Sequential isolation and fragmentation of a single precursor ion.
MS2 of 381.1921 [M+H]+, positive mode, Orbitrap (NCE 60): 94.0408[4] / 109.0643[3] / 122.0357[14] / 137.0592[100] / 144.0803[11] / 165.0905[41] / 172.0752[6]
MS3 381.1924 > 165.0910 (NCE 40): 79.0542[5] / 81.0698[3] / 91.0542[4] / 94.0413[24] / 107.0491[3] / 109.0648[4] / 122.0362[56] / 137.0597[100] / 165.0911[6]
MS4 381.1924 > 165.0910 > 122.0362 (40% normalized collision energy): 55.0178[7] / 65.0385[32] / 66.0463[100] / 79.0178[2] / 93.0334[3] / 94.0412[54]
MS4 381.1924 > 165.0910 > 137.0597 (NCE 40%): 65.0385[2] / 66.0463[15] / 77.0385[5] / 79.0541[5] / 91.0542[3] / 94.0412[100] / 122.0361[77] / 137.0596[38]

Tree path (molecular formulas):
C21H25N4O3+ -(C11H12N4O)-> C10H13O2+ -(C3H7)-> C7H6O2+
C21H25N4O3+ -(C11H12N4O)-> C10H13O2+ -(C2H4)-> C8H9O2+
Question: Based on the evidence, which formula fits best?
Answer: C21H24N4O3
Question: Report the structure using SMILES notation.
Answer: O=C(NCc1ccc(OC)c(OCC)c1)c1cn(-c2ccc(C)c(C)c2)nn1
